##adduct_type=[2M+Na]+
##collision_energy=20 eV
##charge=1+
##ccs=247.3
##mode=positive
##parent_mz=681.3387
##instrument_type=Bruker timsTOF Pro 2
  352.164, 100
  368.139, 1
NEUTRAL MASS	329.1739
FORMULA	C18H23N3O3
PRECURSOR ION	C36H46N6NaO6+
